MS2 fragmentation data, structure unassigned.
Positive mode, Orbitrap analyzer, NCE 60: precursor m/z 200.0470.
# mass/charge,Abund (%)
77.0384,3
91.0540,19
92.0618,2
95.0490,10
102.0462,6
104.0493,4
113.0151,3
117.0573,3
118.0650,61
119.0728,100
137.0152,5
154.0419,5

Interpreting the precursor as [M+H]+ gives M = 200.0470 - 1.0073, i.e. 199.0397 Da.
Mass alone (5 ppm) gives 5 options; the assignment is C9H10ClNO2, error -1.4 ppm, RDBE 5.
Consistent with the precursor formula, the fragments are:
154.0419 C8H9ClN+, loss of formic acid (or H2O + CO) (CH2O2)
119.0728 C8H9N+, loss of CH2ClO2
118.0650 C8H8N+, loss of CH3ClO2
102.0462 C8H6+, loss of CH5ClNO2
91.0540 C7H7+, loss of C2H4ClNO2; benzyl/tropylium
Assigned: Fenclonine / C9H10ClNO2 / c1cc(Cl)ccc1CC(N)C(=O)O
Compound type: Organic acids and derivatives > Carboxylic acids and derivatives > Amino acids, peptides, and analogues
